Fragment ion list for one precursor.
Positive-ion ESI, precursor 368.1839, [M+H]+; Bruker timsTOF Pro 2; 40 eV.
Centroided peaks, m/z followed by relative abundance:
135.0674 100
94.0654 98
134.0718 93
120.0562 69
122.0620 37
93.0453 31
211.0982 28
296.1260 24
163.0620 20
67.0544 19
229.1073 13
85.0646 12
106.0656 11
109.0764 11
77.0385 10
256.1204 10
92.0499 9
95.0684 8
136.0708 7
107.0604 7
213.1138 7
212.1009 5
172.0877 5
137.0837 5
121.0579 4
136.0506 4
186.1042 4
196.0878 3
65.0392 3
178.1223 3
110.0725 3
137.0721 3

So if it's [M+H]+, the molecule itself is 368.1839 - 1.0073 = 367.1766 Da.
Accurate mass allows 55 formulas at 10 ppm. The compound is C18H21N7O2 (+2.6 ppm, 12 rings plus double bonds).
Main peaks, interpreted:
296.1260 C14H14N7O+, loss of C4H8O
135.0674 C6H7N4+, loss of C12H15N3O2
134.0718 C7H8N3+, loss of C11H14N4O2
120.0562 C6H6N3+, loss of C12H16N4O2
93.0453 C5H5N2+, loss of C13H17N5O2
Correct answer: Cc1ccnc(-c2noc(C3CCc4nnn(C5CCOCC5)c4C3)n2)n1 with formula C18H21N7O2
